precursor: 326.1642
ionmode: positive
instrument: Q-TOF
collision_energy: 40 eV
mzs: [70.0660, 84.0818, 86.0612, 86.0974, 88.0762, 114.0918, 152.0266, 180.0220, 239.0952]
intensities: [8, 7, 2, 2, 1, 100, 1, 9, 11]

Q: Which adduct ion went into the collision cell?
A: [M+H]+
Q: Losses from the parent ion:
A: C4H9NO (morpholine) to 239.0952
Q: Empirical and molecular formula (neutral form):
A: C16H24ClN3O2
Q: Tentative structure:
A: c1(C(=O)N(C)CC)ccc(NCCN2CCOCC2)c(Cl)c1
